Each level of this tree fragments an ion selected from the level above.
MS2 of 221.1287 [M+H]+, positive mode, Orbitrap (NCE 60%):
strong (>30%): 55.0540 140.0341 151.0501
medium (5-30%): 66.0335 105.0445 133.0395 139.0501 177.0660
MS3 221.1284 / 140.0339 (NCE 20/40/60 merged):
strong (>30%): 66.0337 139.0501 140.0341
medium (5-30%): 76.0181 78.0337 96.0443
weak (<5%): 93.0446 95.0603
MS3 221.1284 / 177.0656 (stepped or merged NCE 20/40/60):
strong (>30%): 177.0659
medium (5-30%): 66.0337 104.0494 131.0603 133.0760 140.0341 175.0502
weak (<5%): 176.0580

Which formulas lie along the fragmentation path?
C12H17N2O2+, minus C3H8 gives C9H9N2O2+
1. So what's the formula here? C12H16N2O2
2. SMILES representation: C1(C)CCCN(c2cc(C(=O)O)ccn2)C1
